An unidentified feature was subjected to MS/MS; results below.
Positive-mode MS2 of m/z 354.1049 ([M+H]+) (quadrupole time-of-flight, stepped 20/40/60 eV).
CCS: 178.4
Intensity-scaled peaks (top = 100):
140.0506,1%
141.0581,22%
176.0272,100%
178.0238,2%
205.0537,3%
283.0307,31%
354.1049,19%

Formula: C16H20ClN3O2S
Groups: secondary amine, sulfonamide, benzene ring, pyridine, pyrrolidine, aryl chloride
Smiles: O=S(=O)(CCNCc1ccc(Cl)c2cccnc12)N1CCCC1
